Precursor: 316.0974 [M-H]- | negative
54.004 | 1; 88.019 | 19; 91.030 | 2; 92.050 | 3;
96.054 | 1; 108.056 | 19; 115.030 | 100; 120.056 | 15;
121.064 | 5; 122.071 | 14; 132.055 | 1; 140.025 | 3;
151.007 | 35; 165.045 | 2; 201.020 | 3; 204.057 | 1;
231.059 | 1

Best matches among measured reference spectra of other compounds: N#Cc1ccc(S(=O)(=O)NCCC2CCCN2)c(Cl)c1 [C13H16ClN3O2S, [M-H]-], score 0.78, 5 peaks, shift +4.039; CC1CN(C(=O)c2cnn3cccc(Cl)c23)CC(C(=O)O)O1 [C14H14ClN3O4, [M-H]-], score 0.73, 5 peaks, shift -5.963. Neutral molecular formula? C15H16ClN5O. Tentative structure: COC1CC(c2nc(C)n[nH]2)N(c2ccc(C#N)c(Cl)c2)C1. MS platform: Bruker timsTOF Pro 2. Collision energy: 60 eV. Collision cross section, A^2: 196.1.
